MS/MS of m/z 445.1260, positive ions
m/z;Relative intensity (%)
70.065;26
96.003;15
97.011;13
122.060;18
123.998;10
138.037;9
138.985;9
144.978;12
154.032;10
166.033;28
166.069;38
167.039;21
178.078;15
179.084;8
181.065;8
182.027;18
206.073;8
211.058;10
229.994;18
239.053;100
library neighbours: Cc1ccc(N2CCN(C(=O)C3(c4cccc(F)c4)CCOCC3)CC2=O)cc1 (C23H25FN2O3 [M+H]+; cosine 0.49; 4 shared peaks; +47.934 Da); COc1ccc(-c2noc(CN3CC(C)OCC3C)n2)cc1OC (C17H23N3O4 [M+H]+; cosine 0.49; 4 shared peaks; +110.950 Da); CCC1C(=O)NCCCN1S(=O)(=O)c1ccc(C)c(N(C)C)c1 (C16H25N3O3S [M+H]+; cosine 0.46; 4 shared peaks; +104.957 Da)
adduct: [M+H]+
neutral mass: 444.1177
candidate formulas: C22H24N2O4S2 (+2.2 ppm), C18H30ClFO5S2 (-4.5 ppm), C19H26ClFN4OS2 (-7.5 ppm); 308 CHNOPSFCl formulas within 10 ppm
formula: C22H24N2O4S2
precursor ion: C22H25N2O4S2+
smiles: O=C(Cc1ccc(S(=O)(=O)N2CCCC2)s1)NCCOc1ccc2ccccc2c1
instrument: Bruker timsTOF Pro 2
collision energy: 60 eV
ccs: 187.4
